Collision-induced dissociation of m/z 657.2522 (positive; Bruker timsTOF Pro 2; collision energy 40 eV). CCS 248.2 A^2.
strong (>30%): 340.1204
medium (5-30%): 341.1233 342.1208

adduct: [2M+Na]+
formula: C15H19N5OS
precursor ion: C30H38N10NaO2S2+
fragments: 340.1204 C15H19N5NaOS+
